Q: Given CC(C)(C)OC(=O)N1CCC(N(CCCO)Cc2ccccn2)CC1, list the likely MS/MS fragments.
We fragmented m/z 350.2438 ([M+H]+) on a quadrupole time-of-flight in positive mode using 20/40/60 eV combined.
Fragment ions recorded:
{80.050, 0.06} (C5H6N+); {84.081, 0.14} (C5H10N+); {92.050, 0.09} (C6H6N+); {121.077, 0.04} (C7H9N2+); {167.119, 0.70} (C9H15N2O+); {250.193, 1.00} (C14H24N3O+); {294.181, 0.19} (C15H24N3O3+); {350.245, 0.46} (C19H32N3O3+)
Ion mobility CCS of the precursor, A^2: 190.8
